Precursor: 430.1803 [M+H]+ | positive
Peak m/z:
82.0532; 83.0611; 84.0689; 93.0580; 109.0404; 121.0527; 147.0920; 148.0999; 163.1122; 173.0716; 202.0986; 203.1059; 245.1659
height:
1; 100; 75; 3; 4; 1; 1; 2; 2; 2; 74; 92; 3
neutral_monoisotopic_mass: 429.1722. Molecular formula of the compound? C22H27N3O4S. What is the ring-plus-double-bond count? 11. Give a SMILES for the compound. c1(-n2c(=O)c(NS(=O)(=O)c3cc(C(C)C)c(OC)cc3C)c(C)n2C)ccccc1. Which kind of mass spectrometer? Bruker timsTOF Pro 2. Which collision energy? 40 eV. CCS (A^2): 201.6.
